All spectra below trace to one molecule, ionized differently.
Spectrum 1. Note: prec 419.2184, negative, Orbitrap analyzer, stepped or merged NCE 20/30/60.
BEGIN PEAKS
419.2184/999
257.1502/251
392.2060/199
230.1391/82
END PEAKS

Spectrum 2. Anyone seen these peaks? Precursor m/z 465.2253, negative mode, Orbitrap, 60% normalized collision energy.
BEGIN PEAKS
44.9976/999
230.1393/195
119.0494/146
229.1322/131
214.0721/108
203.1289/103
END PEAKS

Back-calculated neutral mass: 420.2257 from 419.2184 as [M-H]-; 420.2271 from 465.2253 as [M+HCOO]-.
{"formula": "C23H28N6O2", "smiles": "COc1ccc(CCC(=O)Nc2cnn(-c3ncncc3N3CCC(C)CC3)c2)cc1", "name": "3-(4-METHOXYPHENYL)-N-{1-[5-(4-METHYLPIPERIDIN-1-YL)PYRIMIDIN-4-YL]-1H-PYRAZOL-4-YL}PROPANAMIDE"}
